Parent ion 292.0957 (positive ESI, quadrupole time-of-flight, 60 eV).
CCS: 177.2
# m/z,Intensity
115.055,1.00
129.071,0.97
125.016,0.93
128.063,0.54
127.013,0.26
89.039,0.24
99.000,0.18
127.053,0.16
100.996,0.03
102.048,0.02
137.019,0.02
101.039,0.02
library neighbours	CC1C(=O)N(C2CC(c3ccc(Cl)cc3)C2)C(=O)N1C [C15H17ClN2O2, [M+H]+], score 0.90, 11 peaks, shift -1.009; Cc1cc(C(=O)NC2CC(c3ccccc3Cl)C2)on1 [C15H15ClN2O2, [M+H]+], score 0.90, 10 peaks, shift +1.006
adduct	[M+H]+
neutral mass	291.0887
candidate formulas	C13H14ClN5O (-0.9 ppm), C10H14F5NO3 (-3.3 ppm), C14H9N7O (+5.4 ppm); 41 CHNOPSFCl formulas within 10 ppm
formula	C13H14ClN5O
smiles	O=C(Cn1cnnn1)NC(c1ccc(Cl)cc1)C1CC1
name	N-[(4-chlorophenyl)(cyclopropyl)methyl]-2-(1H-1,2,3,4-tetrazol-1-yl)acetamide
